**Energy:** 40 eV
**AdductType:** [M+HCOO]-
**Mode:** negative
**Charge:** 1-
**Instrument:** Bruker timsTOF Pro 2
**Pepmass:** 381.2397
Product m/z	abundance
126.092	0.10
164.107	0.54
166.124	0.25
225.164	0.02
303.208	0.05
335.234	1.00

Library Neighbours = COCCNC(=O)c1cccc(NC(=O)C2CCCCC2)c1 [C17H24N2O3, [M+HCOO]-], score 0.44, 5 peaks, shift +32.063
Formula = C19H32N2O3
Fragments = 335.234 C19H31N2O3-, 303.208 C18H27N2O2-, 166.124 C10H16NO-, 164.107 C10H14NO-, 126.092 C7H12NO-
Smiles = COC1(CNC(=O)C2CN(C(=O)C3CCCCC3)C2)CCCCC1
